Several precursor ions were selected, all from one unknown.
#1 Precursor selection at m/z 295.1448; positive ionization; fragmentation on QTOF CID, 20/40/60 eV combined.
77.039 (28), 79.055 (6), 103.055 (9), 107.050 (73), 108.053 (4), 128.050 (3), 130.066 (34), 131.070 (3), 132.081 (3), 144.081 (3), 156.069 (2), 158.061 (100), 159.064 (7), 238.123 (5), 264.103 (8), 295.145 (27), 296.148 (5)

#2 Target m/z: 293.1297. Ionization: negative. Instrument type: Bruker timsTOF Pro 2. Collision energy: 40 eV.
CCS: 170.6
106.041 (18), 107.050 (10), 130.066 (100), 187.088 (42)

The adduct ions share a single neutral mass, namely 294.1375 from 295.1448 as [M+H]+; 294.1370 from 293.1297 as [M-H]-.
What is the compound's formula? C18H18N2O2. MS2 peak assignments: from the [M-H]- precursor, 187.088 C11H11N2O-, 130.066 C9H8N-, 107.050 C7H7O-, 106.041 C7H6O-. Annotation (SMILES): CN(Cc1cccc(O)c1)C(=O)c1cccc2c1ccn2C.
